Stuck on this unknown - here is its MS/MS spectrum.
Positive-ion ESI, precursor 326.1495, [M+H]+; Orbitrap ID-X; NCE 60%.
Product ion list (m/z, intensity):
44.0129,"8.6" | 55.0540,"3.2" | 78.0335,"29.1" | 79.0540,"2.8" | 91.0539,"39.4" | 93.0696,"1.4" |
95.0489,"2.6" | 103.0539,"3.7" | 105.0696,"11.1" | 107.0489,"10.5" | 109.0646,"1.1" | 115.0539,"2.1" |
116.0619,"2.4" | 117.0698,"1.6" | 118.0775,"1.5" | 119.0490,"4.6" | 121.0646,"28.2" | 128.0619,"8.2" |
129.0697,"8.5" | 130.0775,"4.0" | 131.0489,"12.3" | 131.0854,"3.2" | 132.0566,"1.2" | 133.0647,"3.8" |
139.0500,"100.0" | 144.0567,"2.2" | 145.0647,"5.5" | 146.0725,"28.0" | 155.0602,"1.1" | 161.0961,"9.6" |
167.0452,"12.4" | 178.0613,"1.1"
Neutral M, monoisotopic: 325.1426. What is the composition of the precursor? C18H20N3O3+. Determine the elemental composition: C18H19N3O3. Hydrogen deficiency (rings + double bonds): 11. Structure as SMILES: COc1ccc(C2CCN(C(=O)c3ccc(C(N)=O)cn3)C2)cc1.
